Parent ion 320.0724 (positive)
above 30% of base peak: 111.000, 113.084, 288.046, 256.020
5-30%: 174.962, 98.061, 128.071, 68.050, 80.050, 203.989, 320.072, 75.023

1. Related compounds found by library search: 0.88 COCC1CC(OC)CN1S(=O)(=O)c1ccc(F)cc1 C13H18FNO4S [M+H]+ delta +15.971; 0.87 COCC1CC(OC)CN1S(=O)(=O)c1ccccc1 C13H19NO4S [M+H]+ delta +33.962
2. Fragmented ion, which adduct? [M+H]+
3. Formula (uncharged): C13H18ClNO4S
4. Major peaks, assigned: 288.046 C12H15ClNO3S+; 256.020 C11H11ClNO2S+; 174.962 C6H4ClO2S+; 128.071 C6H10NO2+; 113.084 C6H11NO+; 111.000 C6H4Cl+; 98.061 C5H8NO+; 68.050 C4H6N+
5. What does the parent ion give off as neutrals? CH4O (methanol) to 288.046
6. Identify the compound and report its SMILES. COCC1CC(OC)CN1S(=O)(=O)c1cccc(Cl)c1
7. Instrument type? Bruker timsTOF Pro 2
8. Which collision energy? 20/40/60 eV combined
9. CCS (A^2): 162.4
